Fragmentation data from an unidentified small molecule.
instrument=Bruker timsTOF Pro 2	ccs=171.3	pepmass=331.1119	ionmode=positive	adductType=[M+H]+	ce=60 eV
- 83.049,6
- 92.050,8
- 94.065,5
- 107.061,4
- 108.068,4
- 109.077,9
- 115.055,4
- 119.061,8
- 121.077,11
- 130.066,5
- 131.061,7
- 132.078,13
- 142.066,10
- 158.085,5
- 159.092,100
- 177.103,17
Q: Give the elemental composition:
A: C17H18N2O3S
Q: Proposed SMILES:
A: Cc1occc1SCC(=O)Nc1ccccc1N1CCCC1=O
